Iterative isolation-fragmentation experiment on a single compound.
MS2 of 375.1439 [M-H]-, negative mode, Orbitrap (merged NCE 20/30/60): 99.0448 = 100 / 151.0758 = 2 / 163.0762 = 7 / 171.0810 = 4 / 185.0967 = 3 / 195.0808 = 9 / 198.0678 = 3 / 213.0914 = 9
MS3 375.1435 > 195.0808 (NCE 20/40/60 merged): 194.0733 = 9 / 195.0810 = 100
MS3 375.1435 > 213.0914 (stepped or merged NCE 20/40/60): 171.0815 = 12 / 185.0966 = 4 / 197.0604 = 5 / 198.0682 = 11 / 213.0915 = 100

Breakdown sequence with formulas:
C20H23O7- -(C6H12O6)-> C14H11O-
C20H23O7- -(C6H10O5)-> C14H13O2-
1. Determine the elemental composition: C20H24O7
2. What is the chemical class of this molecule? Fatty Acyls / Fatty acid esters
3. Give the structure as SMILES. C=C1CC(=O)C2OC2(C)CC2OC(=O)C(=C)C2C(O)C1OC(=O)C(C)=CC
